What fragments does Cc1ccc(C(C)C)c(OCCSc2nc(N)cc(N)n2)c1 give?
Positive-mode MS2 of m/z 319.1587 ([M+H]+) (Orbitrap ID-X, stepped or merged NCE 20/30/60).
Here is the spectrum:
{"ms2": [[169.0544,100],[319.1590,40],[103.0324,29],[67.0290,15],[84.0556,6],[44.0495,4],[152.0278,4],[126.0121,4],[86.0058,3],[93.0447,3],[109.0509,2],[142.0309,2]]}
